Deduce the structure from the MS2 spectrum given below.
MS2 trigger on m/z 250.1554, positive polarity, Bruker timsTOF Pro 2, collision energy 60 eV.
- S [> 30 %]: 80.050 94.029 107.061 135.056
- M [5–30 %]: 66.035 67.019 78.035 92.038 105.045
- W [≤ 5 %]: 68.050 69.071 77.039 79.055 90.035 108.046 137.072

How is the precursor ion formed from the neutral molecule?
[M+H]+
What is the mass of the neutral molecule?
249.1477
Precursor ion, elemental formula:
C13H20N3O2+
What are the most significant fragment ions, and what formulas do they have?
135.056 C7H7N2O+; 107.061 C6H7N2+; 105.045 C6H5N2+; 92.038 C5H4N2+; 80.050 C5H6N+; 78.035 C5H4N+; 67.019 C4H3O+; 66.035 C4H4N+
What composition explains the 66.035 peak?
C4H4N+
Q: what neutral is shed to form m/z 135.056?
C6H13NO
Empirical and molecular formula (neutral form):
C13H19N3O2
Total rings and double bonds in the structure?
6
Key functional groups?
amide, alcohol, pyrimidine
Compound:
2-[1-(2,4-dimethylpyrimidine-5-carbonyl)azetidin-3-yl]propan-2-ol
Best-matching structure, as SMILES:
Cc1ncc(C(=O)N2CC(C(C)(C)O)C2)c(C)n1
